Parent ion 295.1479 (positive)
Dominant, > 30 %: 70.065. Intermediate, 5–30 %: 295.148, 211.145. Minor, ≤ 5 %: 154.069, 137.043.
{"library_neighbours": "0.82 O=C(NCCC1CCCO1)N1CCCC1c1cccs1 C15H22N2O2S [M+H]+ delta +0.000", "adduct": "[M+H]+", "formula": "C15H22N2O2S", "fragments": "211.145 C11H19N2O2+, 137.043 C8H9S+, 70.065 C4H8N+", "smiles": "c1ccc(C2CCCN2C(=O)NC2CCC(O)CC2)s1", "instrument": "Bruker timsTOF Pro 2", "collision_energy": "20 eV", "ccs": "168.5"}
